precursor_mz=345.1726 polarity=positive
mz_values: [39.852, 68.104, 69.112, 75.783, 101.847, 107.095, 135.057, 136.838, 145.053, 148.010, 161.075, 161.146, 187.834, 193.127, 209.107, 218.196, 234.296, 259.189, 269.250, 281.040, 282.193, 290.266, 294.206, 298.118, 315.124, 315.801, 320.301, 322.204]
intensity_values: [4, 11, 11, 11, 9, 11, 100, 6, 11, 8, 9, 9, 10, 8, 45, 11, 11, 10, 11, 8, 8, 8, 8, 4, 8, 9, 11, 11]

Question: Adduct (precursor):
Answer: [M+H]+
Question: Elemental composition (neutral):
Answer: C18H21FN4O2
Question: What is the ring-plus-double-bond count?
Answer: 10
Question: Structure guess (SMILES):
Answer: COc1cc(F)ccc1N1CCN(C(=O)Nc2ccnc(C)c2)CC1
Question: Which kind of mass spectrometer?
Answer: Bruker timsTOF Pro 2
Question: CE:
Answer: 40 eV
Question: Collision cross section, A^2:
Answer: 283.7
